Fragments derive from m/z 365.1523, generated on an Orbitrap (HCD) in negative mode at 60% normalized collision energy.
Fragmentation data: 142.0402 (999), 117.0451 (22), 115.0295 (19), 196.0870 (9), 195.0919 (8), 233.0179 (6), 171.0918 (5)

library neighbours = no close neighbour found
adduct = [M-H]-
candidate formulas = C22H18N6 (+0.8 ppm), C11H20F6N6O (-1.9 ppm), C12H25F3N2O7 (-4.9 ppm); 40 CHNOPSFCl formulas within 5 ppm
formula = C22H18N6
name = Rilpivirine
smiles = C(#N)c1ccc(Nc2nccc(Nc3c(C)cc(C=CC#N)cc3C)n2)cc1
